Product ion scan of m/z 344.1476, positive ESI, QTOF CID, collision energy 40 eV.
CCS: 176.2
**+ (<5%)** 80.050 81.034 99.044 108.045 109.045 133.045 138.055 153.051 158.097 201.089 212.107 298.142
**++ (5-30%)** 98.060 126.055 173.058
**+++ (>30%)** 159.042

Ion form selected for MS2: [M+H]+
Molecular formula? C17H20F3NO3
Assigned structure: CC(C)(CNC(=O)C1CCC1C(=O)O)c1ccc(C(F)(F)F)cc1
What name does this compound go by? rac-(1R,2S)-2-({2-methyl-2-[4-(trifluoromethyl)phenyl]propyl}carbamoyl)cyclobutane-1-carboxylic acid
